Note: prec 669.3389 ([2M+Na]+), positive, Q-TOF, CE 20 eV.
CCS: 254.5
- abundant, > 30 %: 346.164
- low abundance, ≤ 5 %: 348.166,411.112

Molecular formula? C18H21N5O.
